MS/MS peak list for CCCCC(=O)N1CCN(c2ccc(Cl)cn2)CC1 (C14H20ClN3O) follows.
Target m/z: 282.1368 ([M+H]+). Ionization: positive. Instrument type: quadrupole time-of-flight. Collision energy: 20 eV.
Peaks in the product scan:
m/z int
85.0651 6
155.0378 12
198.0798 100
282.1368 20
Collision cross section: 165.4
